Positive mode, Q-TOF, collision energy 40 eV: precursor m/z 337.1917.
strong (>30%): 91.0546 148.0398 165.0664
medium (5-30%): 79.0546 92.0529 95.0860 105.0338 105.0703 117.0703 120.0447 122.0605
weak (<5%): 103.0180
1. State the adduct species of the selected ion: [M+H]+
2. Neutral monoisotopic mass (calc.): 336.1838
3. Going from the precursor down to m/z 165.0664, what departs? C13H16
4. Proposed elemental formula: C21H24N2O2
5. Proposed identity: N1-[(1-phenylcyclohexyl)methyl]benzene-1,3-dicarboxamide
6. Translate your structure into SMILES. NC(=O)c1cccc(C(=O)NCC2(c3ccccc3)CCCCC2)c1
